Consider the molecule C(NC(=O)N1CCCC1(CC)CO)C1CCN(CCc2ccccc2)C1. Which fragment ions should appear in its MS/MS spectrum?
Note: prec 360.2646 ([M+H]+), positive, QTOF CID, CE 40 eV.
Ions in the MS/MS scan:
71.0494:4[C4H7O+] 95.0860:5[C7H11+] 105.0704:41[C8H9+] 113.0964:7[C7H13O+] 128.1073:5[C7H14NO+] 130.1231:8[C7H16NO+] 139.0874:8[C7H11N2O+] 156.1022:8[C8H14NO2+] 186.1285:5[C13H16N+] 188.1432:5[C13H18N+] 205.1703:6[C13H21N2+] 231.1500:100[C14H19N2O+]
Ion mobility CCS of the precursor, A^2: 187.5
